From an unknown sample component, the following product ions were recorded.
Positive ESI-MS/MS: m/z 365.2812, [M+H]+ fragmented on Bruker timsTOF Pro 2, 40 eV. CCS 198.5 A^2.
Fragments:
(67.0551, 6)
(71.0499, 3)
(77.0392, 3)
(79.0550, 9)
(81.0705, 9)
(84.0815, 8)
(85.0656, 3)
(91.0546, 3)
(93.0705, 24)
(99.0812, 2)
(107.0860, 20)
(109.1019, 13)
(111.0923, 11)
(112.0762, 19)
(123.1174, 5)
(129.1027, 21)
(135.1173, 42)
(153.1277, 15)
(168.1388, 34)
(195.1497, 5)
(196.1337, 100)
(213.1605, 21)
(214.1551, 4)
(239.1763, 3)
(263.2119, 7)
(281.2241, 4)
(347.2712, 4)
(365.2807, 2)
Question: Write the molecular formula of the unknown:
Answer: C21H36N2O3
Question: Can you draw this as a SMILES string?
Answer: CC(C)(C)C(=O)N1CCCC(C(=O)NC2CCOC3(CCCCC3)C2)C1
Question: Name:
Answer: 1-(2,2-dimethylpropanoyl)-N-{1-oxaspiro[5.5]undecan-4-yl}piperidine-3-carboxamide
